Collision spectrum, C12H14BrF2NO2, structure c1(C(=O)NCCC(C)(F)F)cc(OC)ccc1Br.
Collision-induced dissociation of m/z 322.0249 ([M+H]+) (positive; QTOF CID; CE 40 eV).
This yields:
212.955 ... 100, 186.976 ... 3, 184.960 ... 22, 171.952 ... 6, 169.937 ... 6, 154.950 ... 4, 108.058 ... 4
